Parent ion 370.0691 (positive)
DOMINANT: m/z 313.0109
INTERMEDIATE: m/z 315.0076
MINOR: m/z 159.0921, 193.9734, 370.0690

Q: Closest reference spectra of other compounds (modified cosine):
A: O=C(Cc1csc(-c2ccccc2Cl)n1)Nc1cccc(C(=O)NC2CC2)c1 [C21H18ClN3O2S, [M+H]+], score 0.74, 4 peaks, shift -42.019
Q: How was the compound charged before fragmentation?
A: [M+H]+
Q: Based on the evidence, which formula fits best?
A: C18H15N3O2S2
Q: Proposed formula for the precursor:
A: C18H16N3O2S2+
Q: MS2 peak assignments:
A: 313.0109 C15H9N2O2S2+, 193.9734 C8H4NOS2+
Q: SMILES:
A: c1ccc(NC(=O)c2csc(-c3cccs3)n2)cc1C(=O)NC1CC1
Q: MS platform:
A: Bruker timsTOF Pro 2
Q: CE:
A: 20 eV
Q: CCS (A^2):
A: 195.0
